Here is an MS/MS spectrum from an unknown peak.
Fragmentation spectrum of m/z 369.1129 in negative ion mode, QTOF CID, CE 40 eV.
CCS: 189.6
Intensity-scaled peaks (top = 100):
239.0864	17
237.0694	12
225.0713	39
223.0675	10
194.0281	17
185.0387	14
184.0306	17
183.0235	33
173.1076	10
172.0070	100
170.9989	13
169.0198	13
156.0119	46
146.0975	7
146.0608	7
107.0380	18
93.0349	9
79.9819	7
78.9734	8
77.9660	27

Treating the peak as [M-H]- leaves a neutral of 369.1129 + 1.0073 = 370.1202 Da.
A 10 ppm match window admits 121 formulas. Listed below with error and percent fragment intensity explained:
C16H22N2O6S +0.9 ppm, 100%
C18H19N4O3P +1.9 ppm, 94%
C17H18N6O2S -2.8 ppm, 100%
C17H18N6O2S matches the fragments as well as C16H22N2O6S; still, the formula is C16H22N2O6S (+0.9 ppm, RDBE 7).
Going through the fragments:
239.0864 C11H15N2O2S-, loss of C5H6O4
237.0694 C11H13N2O2S-, loss of C5H8O4
225.0713 C10H13N2O2S-, loss of C6H8O4
185.0387 C7H9N2O2S-, loss of C9H12O4
183.0235 C7H7N2O2S-, loss of C9H14O4
172.0070 C6H6NO3S-, loss of C10H15NO3
156.0119 C6H6NO2S-, loss of C10H15NO4
107.0380 C6H5NO-, loss of C10H16NO5S
77.9660 NO2S-, loss of C16H21NO4
Product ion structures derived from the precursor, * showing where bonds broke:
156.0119 *c1ccc(S(N)(=O)=O)cc1*
77.9660 *S(N)(=O)=O
ID: CCC1CN(c2ccc(S(N)(=O)=O)cc2C(=O)O)CC2(CCOC2)O1  FORMULA: C16H22N2O6S
